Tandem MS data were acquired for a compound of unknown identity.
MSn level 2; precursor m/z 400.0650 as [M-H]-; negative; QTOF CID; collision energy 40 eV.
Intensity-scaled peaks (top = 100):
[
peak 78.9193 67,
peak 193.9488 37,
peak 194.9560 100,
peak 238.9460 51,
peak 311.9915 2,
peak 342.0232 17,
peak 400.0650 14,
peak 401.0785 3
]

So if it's [M-H]-, the molecule itself is 400.0650 + 1.0073 = 401.0723 Da.
Elemental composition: C19H20BrN3O2, -4.0 ppm, RDBE 11.
With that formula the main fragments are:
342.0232 C16H13BrN3O-, loss of C3H6O
194.9560 C7H4BrN2-, loss of C12H15NO2
193.9488 C7H3BrN2-, loss of C12H16NO2
78.9193 Br-, loss of C19H19N3O2; bromide
In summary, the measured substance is CC(C)(O)CN(Cc1ccccc1)C(=O)c1cc(Br)cc2[nH]cnc12, of composition C19H20BrN3O2.
